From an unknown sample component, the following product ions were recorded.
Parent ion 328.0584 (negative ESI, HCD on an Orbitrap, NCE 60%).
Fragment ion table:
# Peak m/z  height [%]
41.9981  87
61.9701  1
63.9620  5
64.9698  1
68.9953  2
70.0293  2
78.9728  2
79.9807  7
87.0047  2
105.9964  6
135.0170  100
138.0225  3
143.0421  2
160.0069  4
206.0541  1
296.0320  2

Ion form [M-H]-; neutral M computed as 328.0584 + 1.0073 = 329.0657.
Candidates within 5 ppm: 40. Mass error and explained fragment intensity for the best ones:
C10H14F3N3O4S -0.1 ppm, 100%
C8H8F5N7O2 -0.9 ppm, 91%
C11H7F4N7O +2.6 ppm, 91%
C10H12ClF4N5O -3.0 ppm, 91%
The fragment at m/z 79.9807 argues against C8H8F5N7O2, since only C10H14F3N3O4S gives a fit, namely H2NO2S-.
Record: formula C10H14F3N3O4S; mass accuracy -0.1 ppm; RDBE 4; chosen by fragment support.
Explaining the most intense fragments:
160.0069 C5H6NO3S-, loss of C5H7F3N2O
138.0225 C3H8NO3S-, loss of C7H5F3N2O
135.0170 C4H2F3N2-, loss of C6H11NO4S
105.9964 C2H4NO2S-, loss of C8H9F3N2O2
79.9807 H2NO2S-, loss of C10H11F3N2O2
63.9620 O2S-, loss of C10H13F3N3O2
41.9981 CNO-, loss of C9H13F3N2O3S; cyanate
Fragmentation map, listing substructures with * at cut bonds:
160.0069 *CCS(=O)(=O)NC(=O)C(*)C
138.0225 *NS(=O)(=O)CCOC
135.0170 *n1ccc(C(F)(F)F)n1
105.9964 *CCS(=O)(=O)N*
Conclusion: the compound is COCCS(=O)(=O)NC(=O)C(C)n1ccc(C(F)(F)F)n1, formula C10H14F3N3O4S.
